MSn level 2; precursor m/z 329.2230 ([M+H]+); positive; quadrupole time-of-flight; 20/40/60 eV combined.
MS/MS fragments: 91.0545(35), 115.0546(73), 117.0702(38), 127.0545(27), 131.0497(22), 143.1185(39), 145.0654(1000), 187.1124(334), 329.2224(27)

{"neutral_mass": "328.2151", "precursor_ion": "C20H29N2O2+", "fragments": "187.1124 C13H15O+; 145.0654 C10H9O+; 143.1185 C7H15N2O+; 117.0702 C9H9+; 115.0546 C9H7+", "formula": "C20H28N2O2", "rdbe": "8", "groups": "amide, tertiary amine, benzene ring, piperidine, furan", "smiles": "C(CCC)c1oc2ccccc2c1CN1CCC(NC(C)=O)CC1"}
